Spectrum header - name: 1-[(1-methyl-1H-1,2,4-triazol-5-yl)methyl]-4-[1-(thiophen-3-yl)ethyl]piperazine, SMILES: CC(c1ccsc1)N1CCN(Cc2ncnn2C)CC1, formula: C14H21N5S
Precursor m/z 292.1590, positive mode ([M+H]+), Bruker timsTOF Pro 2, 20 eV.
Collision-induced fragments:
99.0925 <36> C5H11N2+
111.0271 <100> C6H7S+
182.1408 <93> C8H16N5+
209.1116 <8> C11H17N2S+
292.1589 <18> C14H22N5S+
CCS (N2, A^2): 163.5
